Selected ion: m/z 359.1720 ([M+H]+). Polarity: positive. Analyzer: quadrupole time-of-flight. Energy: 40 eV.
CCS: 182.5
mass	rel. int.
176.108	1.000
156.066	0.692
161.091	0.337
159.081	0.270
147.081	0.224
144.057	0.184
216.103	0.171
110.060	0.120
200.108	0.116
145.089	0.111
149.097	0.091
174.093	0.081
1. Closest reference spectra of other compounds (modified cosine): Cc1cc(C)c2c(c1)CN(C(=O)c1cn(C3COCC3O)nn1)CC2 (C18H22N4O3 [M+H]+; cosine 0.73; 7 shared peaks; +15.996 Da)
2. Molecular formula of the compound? C18H22N4O4
3. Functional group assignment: amide, alcohol, methoxy, benzene ring
4. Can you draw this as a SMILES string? COc1ccc2c(c1)CCN(C(=O)c1cn(C3COCC3O)nn1)CC2
